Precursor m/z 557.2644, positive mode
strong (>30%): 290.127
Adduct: [2M+Na]+
Formula: C16H17N3O
Rdbe: 10
Instrument: Bruker timsTOF Pro 2
Collision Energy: 20/40/60 eV combined
Ccs: 217.4
